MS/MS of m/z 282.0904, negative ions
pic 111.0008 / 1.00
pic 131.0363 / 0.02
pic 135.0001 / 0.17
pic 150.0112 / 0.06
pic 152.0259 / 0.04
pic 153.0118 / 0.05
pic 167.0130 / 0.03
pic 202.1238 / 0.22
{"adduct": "[M-H]-", "neutral_mass": "283.0975", "formula": "C14H18ClNO3", "fragments": "202.1238 C13H16NO-, 153.0118 C8H6ClO-, 152.0259 C8H7ClN-, 150.0112 C8H5ClN-, 111.0008 C6H4Cl-", "rdbe": "6", "smiles": "CC(C)(C)CN(CC(=O)O)C(=O)c1ccc(Cl)cc1", "name": "2-[1-(4-chlorophenyl)-N-(2,2-dimethylpropyl)formamido]acetic acid", "instrument": "Bruker timsTOF Pro 2", "collision_energy": "40 eV", "ccs": "168.8"}
